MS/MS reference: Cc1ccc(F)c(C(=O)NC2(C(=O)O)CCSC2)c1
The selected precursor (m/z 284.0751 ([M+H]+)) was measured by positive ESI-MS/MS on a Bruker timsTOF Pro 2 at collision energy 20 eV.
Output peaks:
<5%: 109.046, 284.076 | 5-30%: 102.038, 238.071 | >30%: 137.041
